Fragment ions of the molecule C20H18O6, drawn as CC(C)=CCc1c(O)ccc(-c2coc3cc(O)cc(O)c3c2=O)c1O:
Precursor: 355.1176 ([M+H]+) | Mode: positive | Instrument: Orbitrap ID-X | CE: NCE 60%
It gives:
M, 5 to 30%:
191.0338	245.0444	271.0602 [C15H11O5+]	189.0546	215.0703	253.0496 [C15H9O4+]	91.0541 [C7H7+]	55.0177	229.0495	119.0490 [C8H7O+]	159.0439 [C10H7O2+]
S, over 30%:
217.0496	299.0551 [C16H11O6+]	243.0653 [C14H11O4+]	153.0180 [C7H5O4+]	147.0439
